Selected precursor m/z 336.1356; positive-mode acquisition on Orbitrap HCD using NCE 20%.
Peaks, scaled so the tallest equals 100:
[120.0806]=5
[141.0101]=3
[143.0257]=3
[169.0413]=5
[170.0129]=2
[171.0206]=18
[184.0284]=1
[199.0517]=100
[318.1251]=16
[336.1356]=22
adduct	[M+H]+
neutral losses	H2O (water) to 318.1251
formula	C18H22ClNO3
rdbe	8
groups	alcohol; methoxy; secondary amine; benzene ring; aryl chloride
smiles	CCOc1c(CNCC(O)c2ccccc2)cc(Cl)cc1OC
